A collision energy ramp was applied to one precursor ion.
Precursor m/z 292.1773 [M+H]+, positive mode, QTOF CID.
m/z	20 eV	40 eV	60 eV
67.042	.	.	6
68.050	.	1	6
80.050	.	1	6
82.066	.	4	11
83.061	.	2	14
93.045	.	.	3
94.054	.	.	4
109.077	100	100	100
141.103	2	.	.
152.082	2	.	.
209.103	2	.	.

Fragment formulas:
109.077 C6H9N2+, 83.061 C4H7N2+, 82.066 C5H8N+
Formula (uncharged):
C14H21N5O2
Compound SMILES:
C1N(CC2CC2)C(=O)CN1C(=O)NC(C)c1ccn(C)n1
